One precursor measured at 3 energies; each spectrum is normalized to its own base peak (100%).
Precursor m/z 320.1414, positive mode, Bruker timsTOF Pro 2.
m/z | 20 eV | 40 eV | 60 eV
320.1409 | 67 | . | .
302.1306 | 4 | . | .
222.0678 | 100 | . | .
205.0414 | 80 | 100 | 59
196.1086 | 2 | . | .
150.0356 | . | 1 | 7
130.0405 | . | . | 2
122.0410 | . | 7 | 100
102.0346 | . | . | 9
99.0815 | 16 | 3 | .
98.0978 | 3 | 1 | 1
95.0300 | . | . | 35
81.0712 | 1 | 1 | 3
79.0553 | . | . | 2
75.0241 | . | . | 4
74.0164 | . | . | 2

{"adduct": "[M+H]+", "fragments": "222.0678 C10H9FN3O2+; 205.0414 C10H6FN2O2+; 99.0815 C6H11O+; 95.0300 C6H4F+", "formula": "C16H18FN3O3", "name": "1-(2-fluorophenyl)-4-hydroxy-N-[(2-methyloxolan-2-yl)methyl]-1H-pyrazole-3-carboxamide", "smiles": "CC1(CNC(=O)c2nn(-c3ccccc3F)cc2O)CCCO1"}
